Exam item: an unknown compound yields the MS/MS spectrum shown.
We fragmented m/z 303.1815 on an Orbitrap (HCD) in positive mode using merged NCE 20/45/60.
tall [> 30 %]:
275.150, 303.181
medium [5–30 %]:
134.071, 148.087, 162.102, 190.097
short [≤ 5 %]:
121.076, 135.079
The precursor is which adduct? [M+H]+
Losses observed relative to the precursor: C2H4 (ethylene) to 275.150
Assigned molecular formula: C16H22N4O2
Best-matching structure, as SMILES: O=C(NC1CC1)C1CN(c2cc(C3CCC3)ncn2)CCO1
Name: 4-(6-cyclobutylpyrimidin-4-yl)-N-cyclopropylmorpholine-2-carboxamide
